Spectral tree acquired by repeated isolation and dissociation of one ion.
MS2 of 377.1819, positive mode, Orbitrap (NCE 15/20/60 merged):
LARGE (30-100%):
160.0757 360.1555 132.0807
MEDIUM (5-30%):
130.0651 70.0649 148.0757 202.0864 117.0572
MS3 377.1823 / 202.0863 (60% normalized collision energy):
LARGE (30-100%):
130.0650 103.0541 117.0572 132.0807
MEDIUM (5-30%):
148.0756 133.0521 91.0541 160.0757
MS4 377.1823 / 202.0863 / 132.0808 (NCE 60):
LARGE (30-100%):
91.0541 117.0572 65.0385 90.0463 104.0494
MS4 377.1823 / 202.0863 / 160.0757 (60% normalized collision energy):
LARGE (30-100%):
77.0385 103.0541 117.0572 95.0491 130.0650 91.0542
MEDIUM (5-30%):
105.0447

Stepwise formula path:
C18H25N4O5+, minus C6H13N3O3 gives C12H12NO2+, minus C3H2O2 gives C9H10N+
C18H25N4O5+, minus C6H13N3O3 gives C12H12NO2+, minus C2H2O gives C10H10NO+
ADDUCT	[M+H]+
FORMULA	C18H24N4O5
SMILES	COc1cccc2ccn(CCC(=O)NC(CCCNC(N)=O)C(=O)O)c12
